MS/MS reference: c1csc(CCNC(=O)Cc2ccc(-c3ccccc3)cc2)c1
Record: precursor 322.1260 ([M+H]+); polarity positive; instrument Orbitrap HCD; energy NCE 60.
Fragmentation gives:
111.026; 100 C6H7S+
167.085; 75 C13H11+
67.054; 8
95.049; 5
165.069; 2 C13H9+
44.979; 2
